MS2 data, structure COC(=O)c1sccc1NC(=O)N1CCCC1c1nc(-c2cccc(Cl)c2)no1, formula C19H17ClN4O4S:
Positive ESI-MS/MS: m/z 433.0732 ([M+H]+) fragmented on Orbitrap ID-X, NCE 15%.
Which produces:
strong (>30%): 70.0647 248.0585 250.0740
medium (5-30%): 179.0006 184.0060 253.0641 276.0536 355.1070 401.0473 433.0738
weak (<5%): 151.9797
